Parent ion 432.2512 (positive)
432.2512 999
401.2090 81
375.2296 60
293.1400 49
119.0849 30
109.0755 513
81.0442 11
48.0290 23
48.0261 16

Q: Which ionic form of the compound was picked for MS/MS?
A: [M+H]+
Q: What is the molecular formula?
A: C24H29N7O
Q: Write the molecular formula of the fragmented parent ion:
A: C24H30N7O+
Q: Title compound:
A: CBP/p300-IN-3
Q: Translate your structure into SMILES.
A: CCN(CC)c1ccc(-c2nc3cc(C(=O)NC)ccc3n2Cc2ccn(CC)n2)cn1
Q: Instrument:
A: Orbitrap ID-X
Q: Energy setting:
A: NCE 20%
